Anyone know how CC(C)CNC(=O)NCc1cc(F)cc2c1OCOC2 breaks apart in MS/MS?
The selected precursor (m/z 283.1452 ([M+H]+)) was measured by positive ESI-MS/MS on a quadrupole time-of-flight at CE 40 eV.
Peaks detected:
Abundant, over 30% at m/z 109.0453 [C7H6F+], 137.0389.
Less abundant, 5 to 30% at m/z 83.0292 [C5H4F+].
Low abundance, up to 5% at m/z 110.0595 [C6H8NO+], 138.1043, 154.0641.
